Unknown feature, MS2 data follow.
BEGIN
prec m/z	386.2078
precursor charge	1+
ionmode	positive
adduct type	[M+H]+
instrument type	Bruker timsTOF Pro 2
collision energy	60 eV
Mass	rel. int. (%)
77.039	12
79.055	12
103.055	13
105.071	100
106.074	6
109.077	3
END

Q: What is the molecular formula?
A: C21H27N3O4
Q: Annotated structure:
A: Cc1ccc(Cn2nc(C)c(CCC(=O)N3CCOC(C(=O)O)C3)c2C)cc1
